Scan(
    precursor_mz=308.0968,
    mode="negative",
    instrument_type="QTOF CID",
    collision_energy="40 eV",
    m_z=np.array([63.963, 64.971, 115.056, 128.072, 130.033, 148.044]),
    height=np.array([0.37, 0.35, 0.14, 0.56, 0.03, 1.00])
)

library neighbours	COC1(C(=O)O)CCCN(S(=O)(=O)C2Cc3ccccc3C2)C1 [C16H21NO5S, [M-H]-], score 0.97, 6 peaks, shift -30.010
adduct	[M-H]-
neutral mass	309.1035
formula	C15H19NO4S
smiles	O=C(O)C1CCCN(S(=O)(=O)C2Cc3ccccc3C2)C1
